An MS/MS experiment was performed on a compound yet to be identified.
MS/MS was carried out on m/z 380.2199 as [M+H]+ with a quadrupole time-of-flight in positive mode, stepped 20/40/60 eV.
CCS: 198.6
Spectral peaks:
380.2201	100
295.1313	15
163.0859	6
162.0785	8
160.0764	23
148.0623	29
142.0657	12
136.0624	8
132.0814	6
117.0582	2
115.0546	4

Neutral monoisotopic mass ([M+H]+): 380.2199 - 1.0073 = 379.2126 Da
43 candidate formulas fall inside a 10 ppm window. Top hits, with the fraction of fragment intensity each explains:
C20H25N7O +1.5 ppm, 91%
C17H26FN7O2 -1.5 ppm, 78%
C18H30N5O2P -2.9 ppm, 80%
C19H30ClN5O -3.3 ppm, 78%
Fragment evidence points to C20H25N7O; deviation +1.5 ppm, 12 rings plus double bonds.
Here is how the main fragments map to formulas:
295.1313 C15H15N6O+, loss of piperidine (C5H11N)
162.0785 C7H8N5+, loss of C13H18N2O
160.0764 C10H10NO+, loss of C10H16N6
148.0623 C6H6N5+, loss of C14H20N2O
142.0657 C10H8N+, loss of C10H18N6O
136.0624 C5H6N5+, loss of C15H20N2O; protonated adenine
132.0814 C9H10N+, loss of C11H16N6O
Fragmentation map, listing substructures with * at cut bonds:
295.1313 *Cc1cccc(NC(=O)C(C)n2cnc3c(N)ncnc32)c1
162.0785 *C(C)n1cnc2c(N)ncnc21
160.0764 *Cc1cccc(NC(=O)C(*)C)c1
148.0623 *C(*)n1cnc2c(N)ncnc21
The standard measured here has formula C20H25N7O and structure CC(C(=O)Nc1cccc(CN2CCCCC2)c1)n1cnc2c(N)ncnc21.
